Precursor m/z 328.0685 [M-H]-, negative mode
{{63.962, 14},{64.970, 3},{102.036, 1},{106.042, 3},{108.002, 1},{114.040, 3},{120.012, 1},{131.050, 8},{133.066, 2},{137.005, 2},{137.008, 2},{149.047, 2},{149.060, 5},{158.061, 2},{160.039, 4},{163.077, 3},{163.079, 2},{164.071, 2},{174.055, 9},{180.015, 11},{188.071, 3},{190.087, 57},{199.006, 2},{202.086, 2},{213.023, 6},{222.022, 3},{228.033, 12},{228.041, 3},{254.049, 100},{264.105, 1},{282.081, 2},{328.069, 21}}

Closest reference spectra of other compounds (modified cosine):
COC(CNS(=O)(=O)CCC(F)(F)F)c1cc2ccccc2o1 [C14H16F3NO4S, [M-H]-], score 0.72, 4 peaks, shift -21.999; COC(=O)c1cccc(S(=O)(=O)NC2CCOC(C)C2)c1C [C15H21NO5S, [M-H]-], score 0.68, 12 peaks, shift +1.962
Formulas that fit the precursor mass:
C14H19NO4S2 (+0.7 ppm), C7H16F5N5S2 (-2.9 ppm), C11H12FN5O6 (-4.2 ppm), C10H17ClFN3O6 (-9.8 ppm); 69 CHNOPSFCl formulas within 10 ppm
MolecularFormula:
C14H19NO4S2
Ring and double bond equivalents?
6
Compound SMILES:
c1cc(C(=O)OC)c(C)c(S(=O)(=O)NC2CCSCC2)c1
Instrument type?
Bruker timsTOF Pro 2
Collision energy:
40 eV
Collision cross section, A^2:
175.0
